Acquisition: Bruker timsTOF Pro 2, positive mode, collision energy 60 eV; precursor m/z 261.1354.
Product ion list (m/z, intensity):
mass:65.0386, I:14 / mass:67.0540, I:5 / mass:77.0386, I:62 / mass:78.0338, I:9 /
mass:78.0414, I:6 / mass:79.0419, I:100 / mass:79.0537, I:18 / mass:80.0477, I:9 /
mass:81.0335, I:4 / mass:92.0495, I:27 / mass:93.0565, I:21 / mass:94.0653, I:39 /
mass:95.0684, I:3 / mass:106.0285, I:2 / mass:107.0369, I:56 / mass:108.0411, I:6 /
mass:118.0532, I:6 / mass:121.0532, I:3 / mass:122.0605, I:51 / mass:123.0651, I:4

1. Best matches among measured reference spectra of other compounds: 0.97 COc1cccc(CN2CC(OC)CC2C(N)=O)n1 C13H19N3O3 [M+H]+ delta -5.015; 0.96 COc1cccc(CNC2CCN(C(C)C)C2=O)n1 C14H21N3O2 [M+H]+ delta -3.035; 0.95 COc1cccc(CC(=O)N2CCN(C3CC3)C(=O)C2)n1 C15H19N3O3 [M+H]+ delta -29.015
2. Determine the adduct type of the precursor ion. [M+H]+
3. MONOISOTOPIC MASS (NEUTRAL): 260.1273
4. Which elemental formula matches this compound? C13H16N4O2
5. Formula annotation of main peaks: 122.0605 C7H8NO+, 94.0653 C6H8N+, 92.0495 C6H6N+, 79.0419 C5H5N+, 77.0386 C6H5+
6. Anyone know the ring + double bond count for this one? 8
7. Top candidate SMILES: CCOc1cc(NCc2cccc(OC)n2)ncn1
